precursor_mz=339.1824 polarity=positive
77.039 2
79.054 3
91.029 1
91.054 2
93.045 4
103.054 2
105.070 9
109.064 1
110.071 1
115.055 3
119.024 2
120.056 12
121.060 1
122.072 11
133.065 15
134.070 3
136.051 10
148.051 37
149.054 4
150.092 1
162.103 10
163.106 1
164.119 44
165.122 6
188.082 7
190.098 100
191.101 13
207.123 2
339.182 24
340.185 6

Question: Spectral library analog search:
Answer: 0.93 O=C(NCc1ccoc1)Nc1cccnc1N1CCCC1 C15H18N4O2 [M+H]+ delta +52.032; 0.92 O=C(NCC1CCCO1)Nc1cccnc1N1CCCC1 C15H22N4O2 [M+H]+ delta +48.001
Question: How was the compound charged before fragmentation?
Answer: [M+H]+
Question: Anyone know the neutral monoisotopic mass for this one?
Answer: 338.1743
Question: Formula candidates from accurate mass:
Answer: C19H22N4O2 (+2.5 ppm), C19H30OS2 (+3.9 ppm), C16H26N4O2S (-7.5 ppm), C17H32Cl2O2 (-8.3 ppm); 38 CHNOPSFCl formulas within 10 ppm
Question: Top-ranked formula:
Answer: C19H22N4O2
Question: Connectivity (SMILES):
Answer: O=C(Nc1cccnc1N1CCCC1)NC1c2ccccc2CC1O
Question: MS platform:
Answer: Bruker timsTOF Pro 2
Question: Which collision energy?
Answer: 20/40/60 eV combined
Question: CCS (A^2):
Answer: 183.0
